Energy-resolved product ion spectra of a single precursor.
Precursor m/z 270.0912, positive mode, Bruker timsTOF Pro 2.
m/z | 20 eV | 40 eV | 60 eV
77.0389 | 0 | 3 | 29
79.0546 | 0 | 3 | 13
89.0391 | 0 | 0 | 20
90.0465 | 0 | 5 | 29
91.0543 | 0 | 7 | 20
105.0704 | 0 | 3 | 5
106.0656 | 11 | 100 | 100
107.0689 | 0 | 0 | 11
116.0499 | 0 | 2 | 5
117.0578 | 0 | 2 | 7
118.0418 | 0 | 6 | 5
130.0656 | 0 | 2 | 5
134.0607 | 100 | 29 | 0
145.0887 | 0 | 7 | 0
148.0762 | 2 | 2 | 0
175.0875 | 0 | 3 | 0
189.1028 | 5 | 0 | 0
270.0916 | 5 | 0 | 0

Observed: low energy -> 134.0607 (C8H8NO+) base peak; high energy -> 106.0656 (C7H8N+) base peak.
{"adduct": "[M+H]+", "fragments": "134.0607 C8H8NO+; 106.0656 C7H8N+; 91.0543 C7H7+; 90.0465 C7H6+; 89.0391 C7H5+; 79.0546 C6H7+; 77.0389 C6H5+", "formula": "C11H15N3O3S", "smiles": "NC(=O)c1ccc(CN(C2CC2)S(N)(=O)=O)cc1", "name": "4-{[cyclopropyl(sulfamoyl)amino]methyl}benzamide"}
